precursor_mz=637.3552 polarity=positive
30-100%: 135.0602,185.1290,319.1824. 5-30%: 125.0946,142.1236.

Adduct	[2M+H]+
Neutral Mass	318.1744
Formula	C18H23FN2O2
Groups	urea, benzene ring, aryl fluoride
Smiles	CC1(C)C(NC(=O)NC2CCc3cc(F)ccc32)C2CCOC21
Instrument	Bruker timsTOF Pro 2
Collision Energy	40 eV
Ccs	258.0
